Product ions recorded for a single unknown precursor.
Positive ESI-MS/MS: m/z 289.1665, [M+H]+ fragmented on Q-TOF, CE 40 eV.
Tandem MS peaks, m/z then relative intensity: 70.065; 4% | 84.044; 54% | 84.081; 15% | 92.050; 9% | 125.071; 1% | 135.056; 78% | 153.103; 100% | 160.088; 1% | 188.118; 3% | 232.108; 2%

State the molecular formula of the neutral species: C15H20N4O2. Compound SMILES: Cc1cccc(NC(=O)C2CCCN2C(=O)N2CCC2)n1. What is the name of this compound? (2S)-1-(azetidine-1-carbonyl)-N-(6-methylpyridin-2-yl)pyrrolidine-2-carboxamide.
